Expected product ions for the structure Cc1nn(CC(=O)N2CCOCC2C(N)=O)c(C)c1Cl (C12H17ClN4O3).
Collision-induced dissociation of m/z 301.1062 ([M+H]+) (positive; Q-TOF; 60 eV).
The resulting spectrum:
strong (>30%): 143.0378 [C6H8ClN2+]
medium (5-30%): 77.0396 80.0500 [C5H6N+] 81.0577 [C5H7N+] 102.0110 108.0681 [C6H8N2+] 116.0265
weak (<5%): 75.0003 79.0549 86.0607 [C4H8NO+] 98.0607 [C5H8NO+] 107.0613 [C6H7N2+]
